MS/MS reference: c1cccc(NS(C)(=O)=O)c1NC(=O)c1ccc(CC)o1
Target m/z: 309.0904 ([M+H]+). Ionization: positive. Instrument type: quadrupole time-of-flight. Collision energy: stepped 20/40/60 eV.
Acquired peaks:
strong (>30%): 123.0445
medium (5-30%): 230.1057 213.1026
weak (<5%): 108.0210 134.0479
CCS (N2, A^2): 168.1
